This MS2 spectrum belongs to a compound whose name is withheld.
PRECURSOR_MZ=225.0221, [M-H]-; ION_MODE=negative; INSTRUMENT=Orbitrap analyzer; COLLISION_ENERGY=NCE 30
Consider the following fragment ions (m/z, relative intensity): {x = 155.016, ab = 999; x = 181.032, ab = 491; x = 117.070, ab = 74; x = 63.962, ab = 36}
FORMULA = C10H10O4S
SMILES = c1cc2c(cc1C)CC(C(=O)O)S2(=O)=O
